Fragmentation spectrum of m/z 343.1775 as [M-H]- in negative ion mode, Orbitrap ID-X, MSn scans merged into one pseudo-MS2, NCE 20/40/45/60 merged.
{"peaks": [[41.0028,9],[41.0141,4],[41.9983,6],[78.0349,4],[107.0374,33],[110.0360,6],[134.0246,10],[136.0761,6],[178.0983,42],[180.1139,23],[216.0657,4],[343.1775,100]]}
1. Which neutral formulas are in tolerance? C18H24N4O3 (-0.2 ppm), C18H32O2S2 (+1.2 ppm), C14H28F3N2O2P (+2.1 ppm), C13H24F4N4O2 (+3.6 ppm); 24 CHNOPSFCl formulas within 5 ppm
2. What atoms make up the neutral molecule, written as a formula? C18H24N4O3
3. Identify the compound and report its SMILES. O=C1CC(C(=O)Nc2ccc(OCC)cc2)N=C(N2CCCCC2)N1
